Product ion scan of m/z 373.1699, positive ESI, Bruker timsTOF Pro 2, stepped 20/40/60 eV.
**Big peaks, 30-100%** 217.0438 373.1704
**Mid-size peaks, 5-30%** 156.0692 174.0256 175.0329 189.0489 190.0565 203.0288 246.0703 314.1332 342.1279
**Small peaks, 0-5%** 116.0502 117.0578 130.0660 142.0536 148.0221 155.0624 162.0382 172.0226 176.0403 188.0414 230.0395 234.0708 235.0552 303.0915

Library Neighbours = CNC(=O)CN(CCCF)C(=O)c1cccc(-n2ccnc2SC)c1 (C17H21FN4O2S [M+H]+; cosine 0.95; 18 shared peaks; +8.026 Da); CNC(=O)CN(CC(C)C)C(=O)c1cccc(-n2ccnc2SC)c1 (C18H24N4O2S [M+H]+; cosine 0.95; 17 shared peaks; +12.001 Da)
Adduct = [M+H]+
Formula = C19H24N4O2S
Fragments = 342.1279 C18H20N3O2S+; 314.1332 C17H20N3OS+; 246.0703 C12H12N3OS+; 217.0438 C11H9N2OS+; 190.0565 C10H10N2S+; 189.0489 C10H9N2S+; 175.0329 C9H7N2S+; 174.0256 C9H6N2S+
Groups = amide, thioether, benzene ring, imidazole
Smiles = C=C(CC)CN(CC(=O)NC)C(=O)c1cccc(-n2ccnc2SC)c1
